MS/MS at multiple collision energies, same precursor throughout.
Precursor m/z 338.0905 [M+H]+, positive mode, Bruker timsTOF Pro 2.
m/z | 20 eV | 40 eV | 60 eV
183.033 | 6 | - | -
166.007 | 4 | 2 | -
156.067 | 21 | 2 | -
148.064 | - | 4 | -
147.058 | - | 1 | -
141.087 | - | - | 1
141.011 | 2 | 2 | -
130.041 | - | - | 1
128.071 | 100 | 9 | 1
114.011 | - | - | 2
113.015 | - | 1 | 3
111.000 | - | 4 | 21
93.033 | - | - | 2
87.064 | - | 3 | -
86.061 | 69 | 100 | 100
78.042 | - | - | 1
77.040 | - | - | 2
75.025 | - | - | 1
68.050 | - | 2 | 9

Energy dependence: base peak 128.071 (C6H10NO2+) at low CE -> 86.061 (C4H8NO+) at high CE.
fragments	128.071 C6H10NO2+, 111.000 C6H4Cl+, 86.061 C4H8NO+
formula	C15H16ClN3O4
smiles	OC1CC(c2nc(COc3ccc(Cl)cc3)no2)N(C(C)=O)C1
